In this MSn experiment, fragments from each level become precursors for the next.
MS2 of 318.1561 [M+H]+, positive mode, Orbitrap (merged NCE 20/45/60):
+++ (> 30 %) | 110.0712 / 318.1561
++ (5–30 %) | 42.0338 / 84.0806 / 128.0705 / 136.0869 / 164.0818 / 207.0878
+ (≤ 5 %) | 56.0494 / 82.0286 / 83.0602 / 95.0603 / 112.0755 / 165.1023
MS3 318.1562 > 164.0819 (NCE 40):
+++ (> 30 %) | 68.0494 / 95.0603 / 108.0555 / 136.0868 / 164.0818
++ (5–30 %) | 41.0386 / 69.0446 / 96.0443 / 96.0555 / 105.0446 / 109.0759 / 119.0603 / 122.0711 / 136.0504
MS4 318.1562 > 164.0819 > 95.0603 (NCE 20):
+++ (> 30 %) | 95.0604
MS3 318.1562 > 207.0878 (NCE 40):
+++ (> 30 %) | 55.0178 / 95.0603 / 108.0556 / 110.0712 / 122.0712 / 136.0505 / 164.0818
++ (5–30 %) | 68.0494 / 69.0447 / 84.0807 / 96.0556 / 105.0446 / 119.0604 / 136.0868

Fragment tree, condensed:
C15H20N5O3+ -(C7H10N2O2)-> C8H10N3O+ -(C3H3NO)-> C5H7N2+
C15H20N5O3+ -(C6H9NO)-> C9H11N4O2+
1. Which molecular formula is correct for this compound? C15H19N5O3
2. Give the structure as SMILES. C12CCCCN1C(=O)N(C1CCN(c3cnn(C)c3)C1=O)C2=O
